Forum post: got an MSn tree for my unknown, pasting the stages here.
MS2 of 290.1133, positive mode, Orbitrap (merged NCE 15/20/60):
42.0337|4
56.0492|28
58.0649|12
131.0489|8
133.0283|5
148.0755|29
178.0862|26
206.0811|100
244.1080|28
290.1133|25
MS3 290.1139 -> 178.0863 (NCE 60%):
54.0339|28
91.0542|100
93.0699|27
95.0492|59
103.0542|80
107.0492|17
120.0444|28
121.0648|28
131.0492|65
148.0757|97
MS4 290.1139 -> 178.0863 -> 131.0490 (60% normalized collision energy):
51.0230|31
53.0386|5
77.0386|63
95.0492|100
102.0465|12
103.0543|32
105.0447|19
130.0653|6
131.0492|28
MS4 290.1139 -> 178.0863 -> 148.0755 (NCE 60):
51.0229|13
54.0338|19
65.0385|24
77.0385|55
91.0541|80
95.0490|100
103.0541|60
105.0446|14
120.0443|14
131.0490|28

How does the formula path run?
C14H16N3O4+ -(C4H4N2O2)-> C10H12NO2+ -(CH5NO)-> C9H7O+
C14H16N3O4+ -(C4H4N2O2)-> C10H12NO2+ -(CH2O)-> C9H10NO+
adduct: [M+H]+
formula: C14H15N3O4
smiles: Cc1nc(CN2CCOc3ccccc3C2C(=O)O)no1
